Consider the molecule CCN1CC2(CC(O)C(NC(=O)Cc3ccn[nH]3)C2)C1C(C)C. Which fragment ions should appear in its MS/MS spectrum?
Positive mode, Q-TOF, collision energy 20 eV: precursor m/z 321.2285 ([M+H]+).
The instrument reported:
> 30 %: 126.0665 [C5H8N3O+], 133.1017 [C10H13+], 246.1603 [C14H20N3O+], 321.2287 [C17H29N4O2+]. 5–30 %: 109.0400 [C5H5N2O+], 121.1017 [C9H13+], 138.1280 [C9H16N+], 150.1281 [C10H16N+], 168.1386 [C10H18NO+], 178.1594 [C12H20N+], 258.1604 [C15H20N3O+], 264.1712 [C14H22N3O2+], 276.1710 [C15H22N3O2+], 303.2180 [C17H27N4O+]. ≤ 5 %: 85.0655 [C5H9O+], 100.1127 [C6H14N+], 196.1701 [C12H22NO+].
CCS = 181.9
